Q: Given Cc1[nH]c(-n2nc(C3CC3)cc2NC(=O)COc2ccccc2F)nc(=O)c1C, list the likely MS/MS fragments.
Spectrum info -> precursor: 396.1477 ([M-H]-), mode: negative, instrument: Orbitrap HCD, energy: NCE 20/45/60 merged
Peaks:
Product m/z | norm. int. %
:--- | :---
111.025 | 93
132.056 | 5
137.060 | 5
138.066 | 37
148.051 | 6
178.061 | 6
203.093 | 22
241.110 | 6
244.119 | 71
284.115 | 45
396.148 | 100
